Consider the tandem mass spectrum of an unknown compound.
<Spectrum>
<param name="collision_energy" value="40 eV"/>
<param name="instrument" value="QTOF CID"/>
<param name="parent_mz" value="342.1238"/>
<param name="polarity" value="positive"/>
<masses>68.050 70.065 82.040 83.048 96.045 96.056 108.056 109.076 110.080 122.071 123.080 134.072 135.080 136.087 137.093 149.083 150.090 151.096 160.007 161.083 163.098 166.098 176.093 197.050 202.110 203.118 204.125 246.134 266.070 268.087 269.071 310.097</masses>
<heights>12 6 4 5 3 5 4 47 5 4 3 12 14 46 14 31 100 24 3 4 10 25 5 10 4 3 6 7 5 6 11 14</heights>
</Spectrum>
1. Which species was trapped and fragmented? [M+H]+
2. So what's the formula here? C13H19N5O4S
3. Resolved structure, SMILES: O=S(=O)(NC1CCCn2nc(COC)nc21)c1c(C)noc1C
